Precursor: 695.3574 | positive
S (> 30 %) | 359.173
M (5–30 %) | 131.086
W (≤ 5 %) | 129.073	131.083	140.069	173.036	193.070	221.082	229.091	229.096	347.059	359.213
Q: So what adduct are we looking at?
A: [2M+Na]+
Q: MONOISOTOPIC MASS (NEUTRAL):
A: 336.1838
Q: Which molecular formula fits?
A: C21H24N2O2
Q: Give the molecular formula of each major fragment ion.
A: 359.173 C21H24N2NaO2+; 131.086 C10H11+
Q: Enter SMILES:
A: c1ccc(CN(CC)C(=O)C(=O)NC(c2ccccc2)C2CC2)cc1
Q: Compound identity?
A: N-benzyl-N'-[cyclopropyl(phenyl)methyl]-N-ethylethanediamide
Q: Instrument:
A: Bruker timsTOF Pro 2
Q: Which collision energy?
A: 60 eV
Q: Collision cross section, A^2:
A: 265.4
